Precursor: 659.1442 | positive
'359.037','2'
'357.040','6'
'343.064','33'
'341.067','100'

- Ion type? [2M+Na]+
- Proposed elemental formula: C16H15ClN2O3
- MS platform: Bruker timsTOF Pro 2
- CE: 20/40/60 eV combined
- CCS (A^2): 237.9
